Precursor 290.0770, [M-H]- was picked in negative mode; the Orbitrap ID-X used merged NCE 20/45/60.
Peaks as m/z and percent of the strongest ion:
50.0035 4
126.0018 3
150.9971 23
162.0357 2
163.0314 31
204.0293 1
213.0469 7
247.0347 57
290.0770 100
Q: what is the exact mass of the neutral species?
291.0842
Parent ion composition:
C14H13FN3OS-
Annotated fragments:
247.0347 C12H8FN2OS-; 150.9971 C6H3N2OS-
The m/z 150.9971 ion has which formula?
C6H3N2OS-
Name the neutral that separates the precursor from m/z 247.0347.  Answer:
C2H5N
Formula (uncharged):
C14H14FN3OS
Q: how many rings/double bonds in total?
9
Substructures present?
amide; tertiary amine; benzene ring; thiazole; aryl fluoride
Name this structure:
3-FLUORO-N-{5-METHYL-4H,5H,6H,7H-[1,3]THIAZOLO[5,4-C]PYRIDIN-2-YL}BENZAMIDE
Output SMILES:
c1ccc(C(=O)Nc2nc3c(s2)CN(C)CC3)cc1F
